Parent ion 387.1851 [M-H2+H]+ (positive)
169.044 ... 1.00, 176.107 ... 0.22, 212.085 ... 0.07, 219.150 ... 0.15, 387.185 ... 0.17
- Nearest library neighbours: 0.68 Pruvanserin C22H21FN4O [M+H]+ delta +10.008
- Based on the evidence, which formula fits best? C20H28N4O2S
- SMILES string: CC(C)c1cnc(NC(=O)N(C)CC2(O)CCN(Cc3ccccc3)C2)s1
- Instrument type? Bruker timsTOF Pro 2
- CE: 20 eV
- Collision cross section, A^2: 184.6
